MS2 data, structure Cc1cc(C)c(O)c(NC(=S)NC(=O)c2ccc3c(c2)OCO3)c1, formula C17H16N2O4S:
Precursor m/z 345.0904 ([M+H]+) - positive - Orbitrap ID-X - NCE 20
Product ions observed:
MZ = [123.0439, 138.0912, 149.0232, 166.0498, 180.0477, 345.0896];
I = [2, 11, 100, 25, 3, 3];
